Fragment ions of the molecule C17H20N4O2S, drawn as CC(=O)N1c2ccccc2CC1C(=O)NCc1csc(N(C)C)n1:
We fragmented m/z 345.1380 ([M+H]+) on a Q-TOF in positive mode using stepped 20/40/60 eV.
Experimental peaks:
strong (>30%): 118.066 141.049 345.139
medium (5-30%): 91.055 97.077 160.076 188.071 327.128
weak (<5%): 158.075 303.129
Ion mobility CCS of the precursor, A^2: 179.0
